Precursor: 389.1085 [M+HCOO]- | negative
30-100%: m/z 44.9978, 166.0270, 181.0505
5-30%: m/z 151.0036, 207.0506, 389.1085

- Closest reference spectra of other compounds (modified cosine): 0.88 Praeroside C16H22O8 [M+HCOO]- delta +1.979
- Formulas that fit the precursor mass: C15H20O9 (-1.3 ppm), C11H25ClN4O2S2 (-1.3 ppm), C11H19ClF6N2O (+3.7 ppm), C16H24O4S2 (-3.8 ppm); 42 CHNOPSFCl formulas within 5 ppm
- What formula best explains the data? C15H20O9
- Which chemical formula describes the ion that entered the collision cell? C16H21O11-
- What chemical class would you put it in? Tannins
- Deduced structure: COC(=O)c1ccc(OC2OC(CO)C(O)C(O)C2O)c(OC)c1
- Common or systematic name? Methyl vanillate glucoside
- MS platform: Orbitrap ID-X
- Which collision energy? merged NCE 15/20/60
